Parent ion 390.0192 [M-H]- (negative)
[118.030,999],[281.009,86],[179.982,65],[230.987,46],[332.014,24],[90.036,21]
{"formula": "C17H11F2N3O2S2", "precursor_ion": "C17H10F2N3O2S2-", "fragments": "230.987 C8H5F2N2S2-, 179.982 C7H4N2S2-, 118.030 C7H4NO-", "smiles": "c12cc(SC(F)F)ccc1nc(NC(=O)COc1ccccc1C#N)s2", "name": "2-(2-cyanophenoxy)-N-{6-[(difluoromethyl)sulfanyl]-1,3-benzothiazol-2-yl}acetamide", "instrument": "Bruker timsTOF Pro 2", "collision_energy": "40 eV", "ccs": "192.6"}
